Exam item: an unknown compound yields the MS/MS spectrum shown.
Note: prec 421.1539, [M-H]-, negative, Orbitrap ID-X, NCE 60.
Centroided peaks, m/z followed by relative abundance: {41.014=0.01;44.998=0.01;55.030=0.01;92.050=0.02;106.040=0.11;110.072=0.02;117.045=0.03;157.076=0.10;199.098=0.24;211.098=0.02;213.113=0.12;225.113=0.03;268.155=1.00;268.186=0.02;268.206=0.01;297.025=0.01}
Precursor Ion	C22H22ClN6O-
Fragments	268.155 C15H18N5-, 213.113 C12H13N4-, 199.098 C11H11N4-
Formula	C22H23ClN6O
Rdbe	14
Smiles	Cc1cc(Nc2ccccc2)nc(N2CCN(C(=O)Nc3ccc(Cl)cc3)CC2)n1
Name	N-(4-CHLOROPHENYL)-4-[4-METHYL-6-(PHENYLAMINO)PYRIMIDIN-2-YL]PIPERAZINE-1-CARBOXAMIDE
